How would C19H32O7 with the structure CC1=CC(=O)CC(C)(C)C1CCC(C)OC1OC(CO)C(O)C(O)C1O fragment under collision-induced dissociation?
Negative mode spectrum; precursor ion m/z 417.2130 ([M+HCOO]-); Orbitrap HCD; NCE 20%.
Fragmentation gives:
44.9978 100
161.0451 4
371.2055 16
417.2107 9
